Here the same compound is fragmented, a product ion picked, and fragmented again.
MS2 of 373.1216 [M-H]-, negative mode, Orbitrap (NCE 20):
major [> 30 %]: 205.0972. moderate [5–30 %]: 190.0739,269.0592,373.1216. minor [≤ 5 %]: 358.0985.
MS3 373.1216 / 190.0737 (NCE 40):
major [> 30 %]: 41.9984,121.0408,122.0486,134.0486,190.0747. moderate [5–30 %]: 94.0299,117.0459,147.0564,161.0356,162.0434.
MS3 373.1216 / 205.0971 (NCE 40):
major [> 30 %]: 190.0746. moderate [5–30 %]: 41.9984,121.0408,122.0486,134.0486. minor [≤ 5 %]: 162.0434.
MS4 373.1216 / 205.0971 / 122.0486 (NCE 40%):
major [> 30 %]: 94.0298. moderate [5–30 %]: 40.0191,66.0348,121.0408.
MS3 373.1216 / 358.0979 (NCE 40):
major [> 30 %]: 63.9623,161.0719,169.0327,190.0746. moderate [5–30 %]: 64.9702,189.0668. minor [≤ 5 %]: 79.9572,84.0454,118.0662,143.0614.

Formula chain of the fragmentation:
C19H21N2O4S-, minus C9H11O2S gives C10H10N2O2-
C19H21N2O4S-, minus C8H8O2S gives C11H13N2O2-
C19H21N2O4S-, minus CH3 gives C18H18N2O4S-
Question: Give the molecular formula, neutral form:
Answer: C19H22N2O4S
Question: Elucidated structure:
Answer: COc1ccc(NS(=O)(=O)CCc2ccccc2)cc1N1CCCC1=O
